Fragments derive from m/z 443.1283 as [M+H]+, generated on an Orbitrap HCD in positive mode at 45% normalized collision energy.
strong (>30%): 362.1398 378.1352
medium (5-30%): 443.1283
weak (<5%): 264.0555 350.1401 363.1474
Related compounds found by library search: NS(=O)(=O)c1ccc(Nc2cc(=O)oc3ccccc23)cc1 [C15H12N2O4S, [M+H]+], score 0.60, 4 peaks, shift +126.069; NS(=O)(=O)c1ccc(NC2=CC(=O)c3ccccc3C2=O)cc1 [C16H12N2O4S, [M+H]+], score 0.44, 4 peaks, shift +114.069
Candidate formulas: C23H18N6O2S (-0.4 ppm), C13H27N6O5PS2 (-2.7 ppm), C23H15FN6O3 (+4.7 ppm); 150 CHNOPSFCl formulas within 5 ppm
Based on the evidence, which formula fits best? C23H18N6O2S
Peak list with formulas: 363.1474 C23H17N5+; 362.1398 C23H16N5+
Molecule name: CDK2 inhibitor 73
Best-matching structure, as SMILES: c1ccc(-c2cccc(-c3nc(Nc4ccc(S(N)(=O)=O)cc4)nc4nc[nH]c34)c2)cc1
